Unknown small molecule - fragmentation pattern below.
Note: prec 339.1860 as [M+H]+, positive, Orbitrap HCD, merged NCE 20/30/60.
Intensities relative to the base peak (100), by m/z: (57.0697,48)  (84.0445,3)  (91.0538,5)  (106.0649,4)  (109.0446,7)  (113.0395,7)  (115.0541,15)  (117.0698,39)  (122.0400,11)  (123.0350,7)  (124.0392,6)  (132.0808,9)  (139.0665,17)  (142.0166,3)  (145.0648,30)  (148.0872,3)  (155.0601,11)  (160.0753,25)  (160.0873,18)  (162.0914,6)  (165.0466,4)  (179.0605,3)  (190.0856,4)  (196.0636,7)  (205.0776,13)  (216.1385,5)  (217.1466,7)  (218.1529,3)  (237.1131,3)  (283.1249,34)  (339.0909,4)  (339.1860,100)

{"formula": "C21H23FN2O", "smiles": "N(=Cc1cccc(F)c1)NC(=O)C1CC1c1ccc(C(C)(C)C)cc1"}
